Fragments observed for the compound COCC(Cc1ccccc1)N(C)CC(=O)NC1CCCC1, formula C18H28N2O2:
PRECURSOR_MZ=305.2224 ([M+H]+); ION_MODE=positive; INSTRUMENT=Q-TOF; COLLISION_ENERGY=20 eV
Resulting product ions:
192.1390:100 305.2232:92 117.0704:13 273.1969:10 157.1343:9 91.0548:6 160.1130:5
